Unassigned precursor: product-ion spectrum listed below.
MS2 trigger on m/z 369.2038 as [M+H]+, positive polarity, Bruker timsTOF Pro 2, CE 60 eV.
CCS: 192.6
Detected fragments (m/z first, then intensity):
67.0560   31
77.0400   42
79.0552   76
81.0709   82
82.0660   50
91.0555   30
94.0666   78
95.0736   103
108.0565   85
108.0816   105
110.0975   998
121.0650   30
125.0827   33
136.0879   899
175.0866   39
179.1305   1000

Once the [M+H]+ adduct is accounted for, M = 369.2038 - 1.0073 = 368.1965 Da.
Formula: C19H24N6O2, +1.2 ppm, RDBE 11 (one of 54 candidates at 10 ppm).
Here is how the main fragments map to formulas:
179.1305 C9H15N4+, loss of C10H10N2O2
136.0879 C7H10N3+, loss of C12H15N3O2
110.0975 C7H12N+, loss of C12H13N5O2
108.0816 C7H10N+, loss of C12H15N5O2
108.0565 C5H6N3+, loss of C14H19N3O2
95.0736 C6H9N+, loss of C13H16N5O2
81.0709 C6H9+, loss of C13H16N6O2
Possible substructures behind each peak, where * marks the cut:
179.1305 *CN1CCCC(Cn2cncn2)C1
110.0975 *CC1CCCN(C*)C1
108.0816 *CC1CCCN(C*)C1
The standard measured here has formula C19H24N6O2 and structure COc1cc(-c2noc(CN3CCCC(Cn4cncn4)C3)n2)ccc1C.
